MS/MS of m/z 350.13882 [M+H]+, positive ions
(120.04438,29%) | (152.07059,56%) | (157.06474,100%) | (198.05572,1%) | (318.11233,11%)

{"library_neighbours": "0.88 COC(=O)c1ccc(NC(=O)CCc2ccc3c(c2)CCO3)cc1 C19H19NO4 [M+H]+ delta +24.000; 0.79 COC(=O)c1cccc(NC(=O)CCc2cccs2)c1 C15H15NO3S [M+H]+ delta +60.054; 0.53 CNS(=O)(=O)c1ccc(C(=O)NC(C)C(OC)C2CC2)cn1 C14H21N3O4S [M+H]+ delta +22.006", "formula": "C21H19NO4", "fragments": "318.11233 C20H16NO3+; 157.06474 C11H9O+; 152.07059 C8H10NO2+; 120.04438 C7H6NO+", "rdbe": "13", "smiles": "COC(=O)c1ccccc1NC(=O)CCc1ccc(-c2ccccc2)o1", "instrument": "Orbitrap ID-X", "collision_energy": "NCE 20%"}
